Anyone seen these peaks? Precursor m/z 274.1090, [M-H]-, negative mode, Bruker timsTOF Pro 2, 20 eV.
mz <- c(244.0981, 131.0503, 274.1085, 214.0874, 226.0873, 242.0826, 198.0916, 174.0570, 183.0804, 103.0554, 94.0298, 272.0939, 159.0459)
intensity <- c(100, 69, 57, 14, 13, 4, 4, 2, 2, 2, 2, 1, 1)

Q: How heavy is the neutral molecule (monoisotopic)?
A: 275.1158
Q: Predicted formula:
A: C15H17NO4
Q: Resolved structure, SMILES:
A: O=C(NCC1(CO)COC1)C1=Cc2ccccc2OC1
